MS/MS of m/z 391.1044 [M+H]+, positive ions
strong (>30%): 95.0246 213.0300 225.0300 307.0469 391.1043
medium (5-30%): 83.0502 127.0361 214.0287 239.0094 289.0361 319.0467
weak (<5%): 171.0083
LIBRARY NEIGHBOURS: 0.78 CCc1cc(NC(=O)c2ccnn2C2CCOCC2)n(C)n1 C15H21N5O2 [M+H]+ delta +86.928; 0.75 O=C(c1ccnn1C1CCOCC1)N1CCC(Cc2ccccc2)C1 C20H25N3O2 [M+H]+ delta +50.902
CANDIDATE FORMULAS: C18H16F2N4O2S (+2.4 ppm), C18H11FN8O2 (-4.6 ppm), C16H16FN6O3P (-8.8 ppm), C16H24ClN2O3PS (+9.6 ppm), C10H17F3N6O5S (+9.7 ppm); 180 CHNOPSFCl formulas within 10 ppm
FORMULA: C18H16F2N4O2S
GROUPS: amide, benzene ring, pyrazole, thiazole, aryl fluoride
SMILES: c1(-c2csc(NC(=O)c3ccn(C4CCOCC4)n3)n2)c(F)cccc1F
NAME: N-[4-(2,6-difluorophenyl)-1,3-thiazol-2-yl]-1-(oxan-4-yl)-1H-pyrazole-3-carboxamide
INSTRUMENT: Bruker timsTOF Pro 2
COLLISION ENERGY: stepped 20/40/60 eV
CCS: 190.3
